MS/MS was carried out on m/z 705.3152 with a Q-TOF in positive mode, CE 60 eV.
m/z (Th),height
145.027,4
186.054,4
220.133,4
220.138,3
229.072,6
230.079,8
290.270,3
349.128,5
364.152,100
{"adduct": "[2M+Na]+", "neutral_mass": "341.1627", "formula": "C20H23NO4", "fragments": "364.152 C20H23NNaO4+; 230.079 C11H13NNaO3+; 145.027 C9H5O2+", "rdbe": "10", "smiles": "Cc1cc(C)c(OCC(=O)N2CCOc3cc(O)ccc3C2)c(C)c1"}
